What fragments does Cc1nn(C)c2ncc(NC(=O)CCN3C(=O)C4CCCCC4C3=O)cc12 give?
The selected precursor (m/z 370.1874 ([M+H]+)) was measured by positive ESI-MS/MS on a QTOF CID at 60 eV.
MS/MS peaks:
217.1087 ... 578 C11H13N4O+ | 199.0980 ... 264 C11H11N4+ | 166.0867 ... 396 C9H12NO2+ | 163.0983 ... 672 C8H11N4+ | 162.0906 ... 286 | 154.0868 ... 712 C8H12NO2+ | 148.0751 ... 237 | 146.0722 ... 289 C8H8N3+ | 122.0722 ... 198 | 110.0971 ... 282 C7H12N+ | 109.0655 ... 248 C7H9O+ | 108.0813 ... 425 C7H10N+ | 95.0863 ... 344 C7H11+ | 95.0498 ... 494 C6H7O+ | 93.0451 ... 179 | 81.0704 ... 1000 C6H9+
CCS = 192.8
